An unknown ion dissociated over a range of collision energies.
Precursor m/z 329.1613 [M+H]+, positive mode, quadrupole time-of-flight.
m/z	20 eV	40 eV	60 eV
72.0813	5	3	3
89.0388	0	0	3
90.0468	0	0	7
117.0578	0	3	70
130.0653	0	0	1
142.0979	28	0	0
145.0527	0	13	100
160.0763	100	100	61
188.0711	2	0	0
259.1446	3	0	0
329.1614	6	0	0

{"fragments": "160.0763 C10H10NO+, 142.0979 C6H12N3O+, 117.0578 C8H7N+", "formula": "C17H20N4O3", "smiles": "COc1ccc2[nH]cc(CC(=O)NC(c3ncon3)C(C)C)c2c1"}
